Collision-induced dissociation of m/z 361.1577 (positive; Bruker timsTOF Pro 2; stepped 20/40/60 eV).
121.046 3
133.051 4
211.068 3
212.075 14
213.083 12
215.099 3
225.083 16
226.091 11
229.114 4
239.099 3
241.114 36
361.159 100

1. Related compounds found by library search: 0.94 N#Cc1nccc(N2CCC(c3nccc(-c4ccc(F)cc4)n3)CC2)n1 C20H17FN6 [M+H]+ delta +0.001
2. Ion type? [M+H]+
3. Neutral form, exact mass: 360.1499
4. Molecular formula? C20H17FN6
5. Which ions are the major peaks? 241.114 C15H14FN2+, 229.114 C14H14FN2+, 226.091 C14H11FN2+, 225.083 C14H10FN2+, 215.099 C13H12FN2+, 213.083 C13H10FN2+, 212.075 C13H9FN2+, 133.051 C6H5N4+
6. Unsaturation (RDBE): 15
7. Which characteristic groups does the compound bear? nitrile, benzene ring, piperidine, pyrimidine, aryl fluoride
8. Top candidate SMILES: N#Cc1nccc(N2CCC(c3nccc(-c4cccc(F)c4)n3)CC2)n1
